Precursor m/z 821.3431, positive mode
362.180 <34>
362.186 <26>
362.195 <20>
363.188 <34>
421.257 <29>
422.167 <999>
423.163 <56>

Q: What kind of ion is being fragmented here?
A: [2M+Na]+
Q: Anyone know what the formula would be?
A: C19H24F3N3O3
Q: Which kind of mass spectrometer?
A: Bruker timsTOF Pro 2
Q: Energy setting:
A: 40 eV
Q: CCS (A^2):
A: 276.7
